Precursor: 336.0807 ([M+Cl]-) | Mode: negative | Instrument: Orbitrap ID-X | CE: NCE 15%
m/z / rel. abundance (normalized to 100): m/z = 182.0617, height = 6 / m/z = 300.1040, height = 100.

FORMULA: C17H16FNO3
GROUPS: carboxylic acid, amide, benzene ring, aryl fluoride
SMILES: O=C(O)CC(NC(=O)Cc1ccccc1)c1cccc(F)c1
